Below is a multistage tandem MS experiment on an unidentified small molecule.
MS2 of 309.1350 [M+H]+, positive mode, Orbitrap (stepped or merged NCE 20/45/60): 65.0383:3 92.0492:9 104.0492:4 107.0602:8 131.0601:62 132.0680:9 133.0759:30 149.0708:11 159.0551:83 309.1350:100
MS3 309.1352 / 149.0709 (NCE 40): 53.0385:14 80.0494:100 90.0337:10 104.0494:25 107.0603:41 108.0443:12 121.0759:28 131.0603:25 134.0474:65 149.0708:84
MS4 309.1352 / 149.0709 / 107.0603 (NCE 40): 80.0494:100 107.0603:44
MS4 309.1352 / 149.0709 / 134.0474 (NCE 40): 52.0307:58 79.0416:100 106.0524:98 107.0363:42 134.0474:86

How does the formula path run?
C17H17N4O2+, minus C9H8N2O gives C8H9N2O+, minus C2H2O gives C6H7N2+
C17H17N4O2+, minus C9H8N2O gives C8H9N2O+, minus CH3 gives C7H6N2O+
What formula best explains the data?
C17H16N4O2
Resolved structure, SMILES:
CC(=O)Nc1ccc(NC(=O)c2cccc3ncn(C)c23)cc1
